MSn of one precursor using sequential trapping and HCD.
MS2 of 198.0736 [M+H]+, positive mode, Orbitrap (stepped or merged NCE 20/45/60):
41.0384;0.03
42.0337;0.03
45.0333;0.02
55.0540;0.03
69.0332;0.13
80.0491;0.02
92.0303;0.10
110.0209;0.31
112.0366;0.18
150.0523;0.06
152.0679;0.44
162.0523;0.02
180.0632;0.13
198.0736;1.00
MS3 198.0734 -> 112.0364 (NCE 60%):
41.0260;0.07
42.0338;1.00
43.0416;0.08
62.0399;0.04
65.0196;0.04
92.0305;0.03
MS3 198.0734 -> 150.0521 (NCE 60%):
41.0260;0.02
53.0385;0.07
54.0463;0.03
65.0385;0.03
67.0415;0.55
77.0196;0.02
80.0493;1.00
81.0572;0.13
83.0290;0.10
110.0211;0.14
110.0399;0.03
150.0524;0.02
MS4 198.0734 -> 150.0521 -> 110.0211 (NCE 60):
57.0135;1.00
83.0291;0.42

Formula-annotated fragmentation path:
C7H11F3NO2+ -(C4H6O2)-> C3H5F3N+
C7H11F3NO2+ -(CH4O2)-> C6H7F3N+ -(C3H4)-> C3H3F3N+
FORMULA	C7H10F3NO2
SMILES	O=C(O)C1CCN(CC(F)(F)F)C1
